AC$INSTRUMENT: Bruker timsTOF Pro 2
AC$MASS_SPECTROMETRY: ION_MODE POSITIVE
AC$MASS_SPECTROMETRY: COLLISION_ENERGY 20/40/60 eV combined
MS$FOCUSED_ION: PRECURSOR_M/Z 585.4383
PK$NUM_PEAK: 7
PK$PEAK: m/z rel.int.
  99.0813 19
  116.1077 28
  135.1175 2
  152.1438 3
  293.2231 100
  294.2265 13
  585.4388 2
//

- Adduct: [2M+H]+
- Neutral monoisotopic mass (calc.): 292.2151
- Formula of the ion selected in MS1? C34H57N4O4+
- Product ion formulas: 293.2231 C17H29N2O2+; 152.1438 C10H18N+; 116.1077 C6H14NO+; 99.0813 C6H11O+
- Peak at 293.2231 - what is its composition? C17H29N2O2+
- Write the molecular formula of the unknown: C17H28N2O2
- Rings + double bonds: 5
- Functional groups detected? urea
- Write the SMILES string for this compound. C12CC(CC1NC(=O)NCC1CCOCC1)C1CCCC12
- So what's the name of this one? 1-[(oxan-4-yl)methyl]-3-{tricyclo[5.2.1.0,2,6]decan-8-yl}urea
